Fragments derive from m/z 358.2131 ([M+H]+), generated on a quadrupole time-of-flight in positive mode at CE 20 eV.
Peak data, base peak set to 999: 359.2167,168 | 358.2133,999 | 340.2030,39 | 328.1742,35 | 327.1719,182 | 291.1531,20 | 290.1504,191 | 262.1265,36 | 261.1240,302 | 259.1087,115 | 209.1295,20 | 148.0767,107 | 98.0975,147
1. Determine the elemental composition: C20H27N3O3
2. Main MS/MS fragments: 327.1719 C19H23N2O3+, 290.1504 C15H20N3O3+, 261.1240 C14H17N2O3+
3. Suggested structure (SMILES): CNC(=O)c1ccc(CN(C)C(=O)C2CC(=O)N(C3CCCC3)C2)cc1
